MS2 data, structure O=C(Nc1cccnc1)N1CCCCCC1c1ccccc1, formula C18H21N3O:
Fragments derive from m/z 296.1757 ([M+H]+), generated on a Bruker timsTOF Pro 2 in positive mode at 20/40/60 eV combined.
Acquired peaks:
weak (0-5%) | 78.035 [C5H4N+]; 115.055 [C9H7+]; 159.118 [C12H15+]
medium (5-30%) | 91.055 [C7H7+]; 117.071 [C9H9+]
strong (30-100%) | 121.041 [C6H5N2O+]; 176.144 [C12H18N+]; 296.176 [C18H22N3O+]
